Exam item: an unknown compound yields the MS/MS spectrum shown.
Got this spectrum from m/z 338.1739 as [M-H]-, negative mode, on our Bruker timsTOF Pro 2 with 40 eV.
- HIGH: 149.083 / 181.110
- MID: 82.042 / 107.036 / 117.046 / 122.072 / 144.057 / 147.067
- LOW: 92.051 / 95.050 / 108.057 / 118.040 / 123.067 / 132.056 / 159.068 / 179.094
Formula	C17H21N7O
Name	4-{[(2S,4R)-4-methoxy-2-(3-methyl-1H-1,2,4-triazol-5-yl)pyrrolidin-1-yl]methyl}-2-phenyl-2H-1,2,3-triazole
Smiles	COC1CC(c2nc(C)n[nH]2)N(Cc2cnn(-c3ccccc3)n2)C1
